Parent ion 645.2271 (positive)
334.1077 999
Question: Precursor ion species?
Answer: [2M+Na]+
Question: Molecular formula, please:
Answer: C16H14FN5O
Question: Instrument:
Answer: Bruker timsTOF Pro 2
Question: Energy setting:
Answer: 20 eV
Question: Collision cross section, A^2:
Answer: 246.4
